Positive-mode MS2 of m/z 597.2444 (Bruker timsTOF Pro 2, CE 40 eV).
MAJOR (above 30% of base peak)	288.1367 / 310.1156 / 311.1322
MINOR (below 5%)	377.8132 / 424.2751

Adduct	[2M+Na]+
Formula	C15H17N3O3
